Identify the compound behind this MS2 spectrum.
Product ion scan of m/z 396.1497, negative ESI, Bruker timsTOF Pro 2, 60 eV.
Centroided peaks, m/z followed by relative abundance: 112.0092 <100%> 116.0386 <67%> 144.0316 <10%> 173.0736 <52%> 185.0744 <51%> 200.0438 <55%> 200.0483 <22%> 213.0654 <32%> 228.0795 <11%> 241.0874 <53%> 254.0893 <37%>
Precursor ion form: [M-H]-
Molecular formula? C20H23N5O2S
Molecular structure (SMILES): Cc1csc(NC2CCN(C(=O)c3ccc4c(c3)[nH]c(=O)n4C3CC3)CC2)n1
